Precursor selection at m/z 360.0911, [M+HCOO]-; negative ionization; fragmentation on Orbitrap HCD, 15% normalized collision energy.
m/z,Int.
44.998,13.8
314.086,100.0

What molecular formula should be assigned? C17H17NO3S
Notes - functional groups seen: ester; amide; benzene ring
Deduced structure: CC(=O)Nc1ccc(Sc2ccccc2COC(C)=O)cc1
